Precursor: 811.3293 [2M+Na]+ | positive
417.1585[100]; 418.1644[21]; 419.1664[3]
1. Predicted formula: C23H23FN2O3
2. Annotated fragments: 417.1585 C23H23FN2NaO3+
3. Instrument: Bruker timsTOF Pro 2
4. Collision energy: 20 eV
5. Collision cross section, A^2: 263.1
